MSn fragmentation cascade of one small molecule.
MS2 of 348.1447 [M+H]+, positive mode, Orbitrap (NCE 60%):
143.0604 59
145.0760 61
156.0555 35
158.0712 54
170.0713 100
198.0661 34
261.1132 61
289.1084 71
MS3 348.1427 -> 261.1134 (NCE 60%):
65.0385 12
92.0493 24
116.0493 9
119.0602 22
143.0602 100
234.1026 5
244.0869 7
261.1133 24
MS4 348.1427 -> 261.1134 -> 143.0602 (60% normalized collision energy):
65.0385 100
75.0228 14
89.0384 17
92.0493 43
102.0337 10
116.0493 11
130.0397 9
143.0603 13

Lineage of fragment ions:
C19H18N5O2+ -(C3H5NO2)-> C16H13N4+ -(C7H6N2)-> C9H7N2+
Q: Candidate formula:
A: C19H17N5O2
Q: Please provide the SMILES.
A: c1ccc2[nH]c(C3=C(O)CN(c4cccc(C(=O)NC)c4)C3=N)nc2c1
Q: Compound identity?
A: 3-[3-(1H-benzimidazol-2-yl)-4-hydroxy-2-imino-2,5-dihydro-1H-pyrrol-1-yl]-N-methylbenzamide
